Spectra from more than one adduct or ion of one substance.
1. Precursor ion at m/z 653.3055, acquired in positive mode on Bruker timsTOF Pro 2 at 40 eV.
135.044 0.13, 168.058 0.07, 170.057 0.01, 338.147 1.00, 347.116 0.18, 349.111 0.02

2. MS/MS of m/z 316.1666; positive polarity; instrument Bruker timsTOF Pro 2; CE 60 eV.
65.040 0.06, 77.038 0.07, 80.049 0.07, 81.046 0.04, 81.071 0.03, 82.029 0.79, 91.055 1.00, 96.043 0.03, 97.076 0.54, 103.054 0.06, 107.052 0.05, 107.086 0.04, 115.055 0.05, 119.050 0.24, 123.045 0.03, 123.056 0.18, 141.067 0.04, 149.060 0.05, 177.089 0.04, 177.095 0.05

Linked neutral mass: 315.1581 from 653.3055 as [2M+Na]+; 315.1593 from 316.1666 as [M+H]+
Composition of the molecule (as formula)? C17H21N3O3. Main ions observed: from the [2M+Na]+ precursor, 338.147 C17H21N3NaO3+, 135.044 C8H7O2+. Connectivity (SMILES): Cc1c(C(=O)NC(C)c2ccc3c(c2)OCCCO3)cnn1C.
